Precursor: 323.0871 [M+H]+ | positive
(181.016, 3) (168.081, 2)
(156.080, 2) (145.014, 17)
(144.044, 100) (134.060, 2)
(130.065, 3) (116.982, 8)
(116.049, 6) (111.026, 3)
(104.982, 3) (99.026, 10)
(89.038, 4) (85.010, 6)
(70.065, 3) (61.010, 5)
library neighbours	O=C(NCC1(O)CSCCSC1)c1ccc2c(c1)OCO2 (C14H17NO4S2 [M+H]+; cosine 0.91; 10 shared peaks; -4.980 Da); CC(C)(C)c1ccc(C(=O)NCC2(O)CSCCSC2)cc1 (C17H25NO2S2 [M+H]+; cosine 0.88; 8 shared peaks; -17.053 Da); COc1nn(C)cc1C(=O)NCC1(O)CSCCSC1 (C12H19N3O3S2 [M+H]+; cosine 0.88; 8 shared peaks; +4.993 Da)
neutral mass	322.0810
formula	C15H18N2O2S2
fragments	145.014 C6H9S2+; 144.044 C9H6NO+; 116.982 C4H5S2+; 116.049 C8H6N+; 99.026 C5H7S+; 85.010 C4H5S+; 61.010 C2H5S+
rdbe	8
smiles	O=C(NCC1(O)CSCCSC1)c1cc2ccccc2[nH]1
name	N-[(6-hydroxy-1,4-dithiepan-6-yl)methyl]-1H-indole-2-carboxamide
instrument	Orbitrap ID-X
collision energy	NCE 60%
